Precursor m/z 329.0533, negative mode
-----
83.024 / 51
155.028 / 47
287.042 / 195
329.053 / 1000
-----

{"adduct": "[M-H]-", "neutral_mass": "330.0609", "candidate_formulas": "C12H10ClF3N6 (-0.5 ppm), C15H14N4OS2 (-1.0 ppm), C7H16ClFN8S2 (-1.9 ppm), C12H21ClFO3PS (-4.8 ppm); 51 CHNOPSFCl formulas within 5 ppm", "formula": "C15H14N4OS2", "precursor_ion": "C15H13N4OS2-", "smiles": "CC(=O)Nc1nc(C)c(-c2csc(Nc3ccccc3)n2)s1", "instrument": "Orbitrap ID-X", "collision_energy": "NCE 20"}
